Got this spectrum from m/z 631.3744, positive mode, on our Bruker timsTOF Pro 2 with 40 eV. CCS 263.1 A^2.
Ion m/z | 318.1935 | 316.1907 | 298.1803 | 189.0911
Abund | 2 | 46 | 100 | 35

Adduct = [2M+H]+
Neutral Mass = 315.1834
Formula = C19H25NO3
Precursor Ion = C38H51N2O6+
Fragments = 316.1907 C19H26NO3+; 298.1803 C19H24NO2+; 189.0911 C12H13O2+
Groups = amide; alcohol; benzene ring; pyrrolidine
Smiles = O=C(c1cccc(OC2CCCC2)c1)N1CCC(O)(C2CC2)C1
